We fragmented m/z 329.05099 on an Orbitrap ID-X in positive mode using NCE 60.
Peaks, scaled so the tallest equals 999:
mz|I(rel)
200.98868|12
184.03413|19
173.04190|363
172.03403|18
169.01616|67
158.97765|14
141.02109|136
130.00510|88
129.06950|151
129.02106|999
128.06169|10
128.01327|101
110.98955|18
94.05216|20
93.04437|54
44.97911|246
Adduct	[M+H]+
Formula	C17H13ClN2OS
Smiles	O=C(CSc1ccc2ccccc2c1)Nc1ccc(Cl)cn1
